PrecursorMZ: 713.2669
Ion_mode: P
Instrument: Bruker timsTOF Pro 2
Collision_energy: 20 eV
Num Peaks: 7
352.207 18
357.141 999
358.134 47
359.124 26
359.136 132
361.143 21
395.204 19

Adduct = [2M+H]+
Neutral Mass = 356.1307
Formula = C18H20N4O2S
